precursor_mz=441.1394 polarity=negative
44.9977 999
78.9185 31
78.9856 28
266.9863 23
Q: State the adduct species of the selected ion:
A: [M+HCOO]-
Q: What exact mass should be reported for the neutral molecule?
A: 396.1409
Q: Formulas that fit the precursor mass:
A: C18H19F3N4O3 (+0.7 ppm), C15H28F4O3S2 (-1.0 ppm), C14H24F4O8 (+1.2 ppm), C12H25Cl2F3N6O (-1.8 ppm); 74 CHNOPSFCl formulas within 5 ppm
Q: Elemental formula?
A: C18H19F3N4O3
Q: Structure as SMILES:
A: C1CN(C(=O)c2cccc(OC)c2OC)CCN1c1ccc(C(F)(F)F)nn1
Q: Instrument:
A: Orbitrap ID-X
Q: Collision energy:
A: merged NCE 15/20/60
